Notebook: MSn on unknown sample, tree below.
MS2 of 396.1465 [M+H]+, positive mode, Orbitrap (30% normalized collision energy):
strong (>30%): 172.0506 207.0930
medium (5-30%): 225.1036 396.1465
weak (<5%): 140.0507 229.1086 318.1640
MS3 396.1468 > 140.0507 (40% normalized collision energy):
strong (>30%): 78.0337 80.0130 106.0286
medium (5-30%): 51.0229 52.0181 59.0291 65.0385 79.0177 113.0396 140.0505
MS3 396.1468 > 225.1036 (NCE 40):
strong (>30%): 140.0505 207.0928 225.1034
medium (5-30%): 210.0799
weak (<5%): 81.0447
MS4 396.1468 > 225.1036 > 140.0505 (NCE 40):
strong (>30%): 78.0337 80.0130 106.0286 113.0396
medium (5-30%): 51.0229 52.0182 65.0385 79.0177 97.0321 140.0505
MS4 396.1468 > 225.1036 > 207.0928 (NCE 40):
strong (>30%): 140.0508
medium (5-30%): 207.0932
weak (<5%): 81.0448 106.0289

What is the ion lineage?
C20H19FN5O3+ -(C13H12N4O2)-> C7H7FNO+
C20H19FN5O3+ -(C9H5N3O)-> C11H14FN2O2+ -(C4H7NO)-> C7H7FNO+
C20H19FN5O3+ -(C9H5N3O)-> C11H14FN2O2+ -(H2O)-> C11H12FN2O+
formula	C20H18FN5O3
smiles	COc1ccc(C2=NOC(CNC(=O)c3cn[nH]c3-c3ccncc3)C2)cc1F
